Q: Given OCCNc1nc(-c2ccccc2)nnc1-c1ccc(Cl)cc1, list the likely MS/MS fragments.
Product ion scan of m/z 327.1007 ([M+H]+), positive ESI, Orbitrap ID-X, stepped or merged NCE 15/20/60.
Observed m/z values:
(69.044 : 2)
(104.049 : 18)
(119.060 : 5)
(138.010 : 9)
(139.005 : 2)
(152.026 : 2)
(153.021 : 3)
(246.103 : 2) <C16H12N3+>
(256.064 : 8)
(282.080 : 4)
(283.075 : 5) <C15H12ClN4+>
(295.075 : 4) <C16H12ClN4+>
(309.090 : 3) <C17H14ClN4+>
(327.101 : 100) <C17H16ClN4O+>
